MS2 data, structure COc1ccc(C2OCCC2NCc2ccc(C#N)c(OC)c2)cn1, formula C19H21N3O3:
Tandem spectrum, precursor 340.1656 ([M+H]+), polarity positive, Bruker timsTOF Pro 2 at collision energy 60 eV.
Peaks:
- over 30%: 146.0605, 89.0393, 140.0711, 138.0556, 108.0449, 116.0499, 77.0392, 91.0549
CCS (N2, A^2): 172.3
